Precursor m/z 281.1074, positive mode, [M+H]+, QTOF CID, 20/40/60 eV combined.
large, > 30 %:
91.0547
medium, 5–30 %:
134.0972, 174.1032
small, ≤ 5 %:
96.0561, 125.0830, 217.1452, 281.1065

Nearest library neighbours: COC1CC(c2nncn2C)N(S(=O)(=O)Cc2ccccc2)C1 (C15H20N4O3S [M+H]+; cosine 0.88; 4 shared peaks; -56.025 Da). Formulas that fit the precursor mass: C10H10F2N8 (+1.7 ppm), C12H16N4O2S (+2.6 ppm), C9H14F6N2O (-3.2 ppm), C11H21ClN2O2S (-3.9 ppm), C7H17ClN8S (+5.6 ppm); 29 CHNOPSFCl formulas within 10 ppm. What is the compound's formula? C12H16N4O2S. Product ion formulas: 91.0547 C7H7+. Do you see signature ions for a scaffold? 91.0547 = benzyl/tropylium. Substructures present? sulfonamide, benzene ring. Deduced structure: CN(Cc1ncnn1C)S(=O)(=O)Cc1ccccc1.
